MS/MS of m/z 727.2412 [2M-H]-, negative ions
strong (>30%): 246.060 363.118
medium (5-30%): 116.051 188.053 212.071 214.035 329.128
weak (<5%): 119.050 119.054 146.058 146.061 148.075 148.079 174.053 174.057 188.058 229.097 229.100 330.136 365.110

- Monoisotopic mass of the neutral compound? 364.1245
- What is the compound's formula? C21H20N2O2S
- Parent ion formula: C42H39N4O4S2-
- What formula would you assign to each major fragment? 363.118 C21H19N2O2S-; 148.075 C9H10NO-; 116.051 C8H6N-
- SMILES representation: O=C(Cc1csc(Cc2ccccc2)n1)N1CCc2ccc(O)cc2C1
- Instrument: Bruker timsTOF Pro 2
- CE: 60 eV
- Collision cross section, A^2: 264.0
